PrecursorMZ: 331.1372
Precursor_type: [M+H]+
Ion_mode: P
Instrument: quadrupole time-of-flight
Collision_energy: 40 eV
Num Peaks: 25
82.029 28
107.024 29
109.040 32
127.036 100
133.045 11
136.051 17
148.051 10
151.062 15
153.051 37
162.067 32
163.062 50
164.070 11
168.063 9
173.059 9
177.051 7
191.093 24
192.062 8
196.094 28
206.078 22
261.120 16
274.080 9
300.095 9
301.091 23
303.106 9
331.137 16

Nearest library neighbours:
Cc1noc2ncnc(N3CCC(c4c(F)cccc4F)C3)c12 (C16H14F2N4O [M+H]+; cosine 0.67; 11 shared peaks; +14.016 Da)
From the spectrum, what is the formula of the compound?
C17H16F2N4O
Looking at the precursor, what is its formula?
C17H17F2N4O+
Top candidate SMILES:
Cc1noc2ncnc(N3CCCC(c4cc(F)ccc4F)C3)c12
